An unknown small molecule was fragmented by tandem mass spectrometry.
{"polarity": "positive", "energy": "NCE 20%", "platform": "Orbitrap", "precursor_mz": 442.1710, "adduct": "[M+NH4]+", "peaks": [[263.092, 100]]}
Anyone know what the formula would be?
C20H24O10
How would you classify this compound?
Phenylpropanoids and polyketides > Coumarins and derivatives > Furanocoumarins
Resolved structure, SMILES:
CC(C)(OC1OC(CO)C(O)C(O)C1O)C1Cc2cc3ccc(=O)oc3c(O)c2O1
Proposed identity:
Isorutarin
